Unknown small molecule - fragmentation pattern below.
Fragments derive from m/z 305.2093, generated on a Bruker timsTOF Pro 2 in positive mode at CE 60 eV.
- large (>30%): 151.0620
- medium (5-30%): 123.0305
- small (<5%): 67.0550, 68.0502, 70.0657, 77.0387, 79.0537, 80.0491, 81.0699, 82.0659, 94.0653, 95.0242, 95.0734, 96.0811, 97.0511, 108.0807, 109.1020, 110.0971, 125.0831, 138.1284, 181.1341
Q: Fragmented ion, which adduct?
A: [M+H]+
Q: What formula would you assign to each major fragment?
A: 151.0620 C6H7N4O+; 138.1284 C9H16N+; 123.0305 C4H3N4O+; 96.0811 C6H10N+; 82.0659 C5H8N+
Q: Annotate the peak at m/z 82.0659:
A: C5H8N+
Q: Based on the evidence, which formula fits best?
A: C15H24N6O
Q: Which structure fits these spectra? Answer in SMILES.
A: CC1CC2(CCNCC2)CN1C(=O)c1nc2n(n1)CCCN2
Q: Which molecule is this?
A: 3-methyl-2-{4H,5H,6H,7H-[1,2,4]triazolo[1,5-a]pyrimidine-2-carbonyl}-2,8-diazaspiro[4.5]decane
